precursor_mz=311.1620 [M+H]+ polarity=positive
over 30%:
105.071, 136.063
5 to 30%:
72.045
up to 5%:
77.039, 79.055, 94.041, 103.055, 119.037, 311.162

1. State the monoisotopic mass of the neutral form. 310.1542
2. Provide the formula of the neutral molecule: C16H18N6O
3. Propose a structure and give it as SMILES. CC(NC(=O)CCn1cnc2c(N)ncnc21)c1ccccc1
4. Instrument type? Bruker timsTOF Pro 2
5. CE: 40 eV
6. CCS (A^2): 173.5
